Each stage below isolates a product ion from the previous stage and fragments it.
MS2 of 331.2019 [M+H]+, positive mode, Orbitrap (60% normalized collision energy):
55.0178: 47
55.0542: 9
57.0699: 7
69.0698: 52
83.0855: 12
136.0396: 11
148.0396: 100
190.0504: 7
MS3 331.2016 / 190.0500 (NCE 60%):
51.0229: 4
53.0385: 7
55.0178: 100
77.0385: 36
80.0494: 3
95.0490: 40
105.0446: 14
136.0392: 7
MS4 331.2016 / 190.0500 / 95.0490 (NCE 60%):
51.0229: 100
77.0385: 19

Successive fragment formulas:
C19H27N2O3+, minus C9H19N gives C10H8NO3+, minus C4HNO2 gives C6H7O+
Formula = C19H26N2O3
Class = Benzoxazoles / Benzoxazolones
Smiles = CC1CC(NC(=O)CCn2c(=O)oc3ccccc32)CC(C)(C)C1
